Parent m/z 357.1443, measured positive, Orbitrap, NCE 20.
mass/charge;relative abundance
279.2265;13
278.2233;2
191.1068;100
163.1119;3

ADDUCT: [M+H]+
NEUTRAL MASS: 356.1372
CANDIDATE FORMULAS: C19H20N2O5 (-0.6 ppm), C10H22FN6O5P (-0.9 ppm), C18H26FO2PS (-1.4 ppm), C13H26Cl2N4O3 (-3.3 ppm), C18H23F2O3P (+4.9 ppm); 37 CHNOPSFCl formulas within 5 ppm
FORMULA: C19H20N2O5
FRAGMENTS: 191.1068 C12H15O2+
SMILES: CCOc1cc2c(cc1CNC(=O)c1cccc(C(=O)O)n1)OC(C)C2
